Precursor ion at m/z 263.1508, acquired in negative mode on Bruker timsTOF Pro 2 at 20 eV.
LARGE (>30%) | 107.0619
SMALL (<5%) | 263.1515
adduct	[M-H]-
candidate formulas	C13H28OS2 (-0.3 ppm), C13H20N4O2 (-2.1 ppm), C12H24O6 (+3.0 ppm); 10 CHNOPSFCl formulas within 10 ppm
formula	C13H20N4O2
fragments	107.0619 C6H7N2-
rdbe	6
smiles	Cc1cnccc1NC(=O)NCCN1CCOCC1
name	3-(3-methylpyridin-4-yl)-1-[2-(morpholin-4-yl)ethyl]urea
